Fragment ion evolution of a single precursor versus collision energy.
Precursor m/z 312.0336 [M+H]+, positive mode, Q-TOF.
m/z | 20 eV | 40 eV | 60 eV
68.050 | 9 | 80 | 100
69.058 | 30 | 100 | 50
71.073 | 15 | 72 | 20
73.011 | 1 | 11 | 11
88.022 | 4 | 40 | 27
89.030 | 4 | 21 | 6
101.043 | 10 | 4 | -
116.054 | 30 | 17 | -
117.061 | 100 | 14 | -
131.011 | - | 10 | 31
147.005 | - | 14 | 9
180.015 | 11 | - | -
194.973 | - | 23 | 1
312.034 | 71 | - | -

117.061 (C5H11NS+) rules the low-energy spectrum, and 68.050 (C4H6N+) rules the high-energy one.
- Give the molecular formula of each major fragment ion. 180.015 C5H10NO2S2+; 131.011 C6H2F3+; 117.061 C5H11NS+; 116.054 C5H10NS+; 89.030 C3H7NS+; 88.022 C3H6NS+; 73.011 C3H5S+; 71.073 C4H9N+
- What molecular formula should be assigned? C11H12F3NO2S2
- What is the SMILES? O=S(=O)(c1cc(F)c(F)cc1F)N1CCCSCC1
